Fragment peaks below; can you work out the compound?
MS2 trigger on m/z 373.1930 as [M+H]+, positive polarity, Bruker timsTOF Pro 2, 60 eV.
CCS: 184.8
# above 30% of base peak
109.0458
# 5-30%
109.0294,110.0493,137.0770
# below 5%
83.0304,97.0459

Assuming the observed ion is [M+H]+, M is 373.1930 - 1.0073 = 372.1857 Da.
formula_candidates=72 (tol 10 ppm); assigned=C21H25FN2O3; error=+2.2 ppm; rdbe=10
Working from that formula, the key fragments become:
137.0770 C9H10F+, loss of C12H16N2O3
109.0458 C7H6F+, loss of C14H20N2O3; fluorobenzyl
Matched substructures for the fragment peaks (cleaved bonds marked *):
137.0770 *C(C)(C)c1cccc(F)c1
With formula C21H25FN2O3, the structure that explains the spectrum is Cc1occc1C(=O)NC1CCN(C(=O)C(C)(C)c2cccc(F)c2)CC1.
